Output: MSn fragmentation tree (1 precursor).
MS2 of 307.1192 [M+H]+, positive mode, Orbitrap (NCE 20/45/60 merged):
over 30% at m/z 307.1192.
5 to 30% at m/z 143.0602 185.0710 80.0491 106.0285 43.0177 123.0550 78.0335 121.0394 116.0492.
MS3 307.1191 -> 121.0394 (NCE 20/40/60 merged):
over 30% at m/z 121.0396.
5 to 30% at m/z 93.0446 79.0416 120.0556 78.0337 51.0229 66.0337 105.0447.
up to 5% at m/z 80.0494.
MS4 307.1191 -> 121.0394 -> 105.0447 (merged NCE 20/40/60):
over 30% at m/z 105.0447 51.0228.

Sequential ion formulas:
C17H15N4O2+ -(C11H10N2O)-> C6H5N2O+ -(O)-> C6H5N2+
- Predicted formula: C17H14N4O2
- Propose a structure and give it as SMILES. CC(=O)c1ccc2[nH]cc(C=NNC(=O)c3ccncc3)c2c1
